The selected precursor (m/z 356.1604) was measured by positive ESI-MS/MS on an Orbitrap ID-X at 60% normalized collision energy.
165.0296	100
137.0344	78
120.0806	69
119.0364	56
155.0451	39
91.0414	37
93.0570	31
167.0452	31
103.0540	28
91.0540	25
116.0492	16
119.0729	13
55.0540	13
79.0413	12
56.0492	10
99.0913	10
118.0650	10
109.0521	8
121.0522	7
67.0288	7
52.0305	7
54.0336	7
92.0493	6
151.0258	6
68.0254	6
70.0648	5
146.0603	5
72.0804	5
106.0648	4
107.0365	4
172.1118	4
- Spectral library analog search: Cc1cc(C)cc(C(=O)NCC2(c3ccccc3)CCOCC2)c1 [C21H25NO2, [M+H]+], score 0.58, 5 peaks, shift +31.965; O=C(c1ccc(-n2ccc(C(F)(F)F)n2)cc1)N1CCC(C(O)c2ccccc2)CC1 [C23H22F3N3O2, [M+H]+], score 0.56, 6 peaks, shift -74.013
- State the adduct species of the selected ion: [M+H]+
- Which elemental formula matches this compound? C19H21N3O4
- Resolved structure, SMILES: C1OC(c2ccccc2)CN(C(=O)c2cc([N+](=O)[O-])cnc2C)C1(C)C
